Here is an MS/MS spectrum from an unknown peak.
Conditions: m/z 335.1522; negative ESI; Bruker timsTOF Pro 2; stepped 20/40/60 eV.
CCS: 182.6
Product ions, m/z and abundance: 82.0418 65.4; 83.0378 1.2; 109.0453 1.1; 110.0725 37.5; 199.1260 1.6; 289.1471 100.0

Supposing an [M+HCOO]- ion, M works out to 335.1522 - 44.9982 = 290.1540 Da.
Formula: C15H19FN4O, -1.0 ppm, RDBE 8 (one of 19 candidates at 10 ppm).
So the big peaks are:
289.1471 C15H18FN4O-, loss of formic acid from the adduct (CH2O2)
110.0725 C5H8N3-, loss of C11H12FNO3
Annotated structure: 3-(1-ethyl-1H-pyrazol-5-yl)-1-[(1R)-1-(3-fluoro-4-methylphenyl)ethyl]urea (C15H19FN4O), CCn1nccc1NC(=O)NC(C)c1ccc(C)c(F)c1
